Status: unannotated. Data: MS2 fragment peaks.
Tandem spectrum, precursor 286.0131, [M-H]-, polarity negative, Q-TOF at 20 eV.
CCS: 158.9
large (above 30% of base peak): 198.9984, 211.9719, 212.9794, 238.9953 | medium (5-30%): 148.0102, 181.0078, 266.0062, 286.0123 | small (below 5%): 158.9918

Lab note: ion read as [M-H]-, so M = 286.0131 + 1.0073 = 287.0204 Da.
Taking C10H10FN3O2S2 from the 49 candidates at 10 ppm (+1.8 ppm error, RDBE 7).
Sub-formulas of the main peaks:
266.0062 C10H8N3O2S2-, loss of hydrogen fluoride (FH)
238.9953 C9H7N2O2S2-, loss of CH2FN
158.9918 C6H4FO2S-, loss of C4H5N3S
Portions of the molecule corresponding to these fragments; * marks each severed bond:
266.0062 *c1ccccc1S(=O)(=O)Nc1nnc(CC)s1
158.9918 *S(=O)(=O)c1ccccc1F
Identified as N-(5-ethyl-1,3,4-thiadiazol-2-yl)-2-fluorobenzene-1-sulfonamide (C10H10FN3O2S2); SMILES: CCc1nnc(NS(=O)(=O)c2ccccc2F)s1
